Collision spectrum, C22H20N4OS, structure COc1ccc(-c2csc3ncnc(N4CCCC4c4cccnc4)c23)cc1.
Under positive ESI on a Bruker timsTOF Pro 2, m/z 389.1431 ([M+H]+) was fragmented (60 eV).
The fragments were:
big peaks, >30% at m/z 115.055 [C9H7+] / 117.058 [C8H7N+] / 130.066 [C9H8N+] / 132.081 [C9H10N+].
mid-size peaks, 5-30% at m/z 91.054 [C7H7+] / 105.070 [C8H9+] / 214.042 [C11H8N3S+] / 215.050 / 226.037 / 227.046 / 243.048 [C12H9N3OS+] / 255.046 [C13H9N3OS+] / 256.052 / 258.070 [C13H12N3OS+] / 270.070 [C14H12N3OS+] / 282.070 [C15H12N3OS+].
Collision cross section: 190.8
